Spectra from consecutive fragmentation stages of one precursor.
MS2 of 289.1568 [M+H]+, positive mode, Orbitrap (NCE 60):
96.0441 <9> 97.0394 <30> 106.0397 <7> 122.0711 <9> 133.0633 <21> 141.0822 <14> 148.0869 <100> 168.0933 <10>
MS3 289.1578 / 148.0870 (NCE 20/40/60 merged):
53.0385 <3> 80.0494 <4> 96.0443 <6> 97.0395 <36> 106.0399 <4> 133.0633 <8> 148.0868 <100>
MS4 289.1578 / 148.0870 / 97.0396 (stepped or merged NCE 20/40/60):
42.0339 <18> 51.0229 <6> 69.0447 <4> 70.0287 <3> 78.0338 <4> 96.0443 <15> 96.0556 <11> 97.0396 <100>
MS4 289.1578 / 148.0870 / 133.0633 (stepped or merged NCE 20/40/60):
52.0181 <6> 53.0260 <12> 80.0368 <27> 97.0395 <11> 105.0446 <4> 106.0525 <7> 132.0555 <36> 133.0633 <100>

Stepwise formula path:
C14H18FN6+, minus C6H8FN3 gives C8H10N3+, minus CH3 gives C7H7N3+
Question: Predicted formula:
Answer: C14H17FN6
Question: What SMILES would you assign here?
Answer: CCc1ncnc(N2CCN(c3ncccn3)CC2)c1F
Question: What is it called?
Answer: 4-ethyl-5-fluoro-6-[4-(pyrimidin-2-yl)piperazin-1-yl]pyrimidine
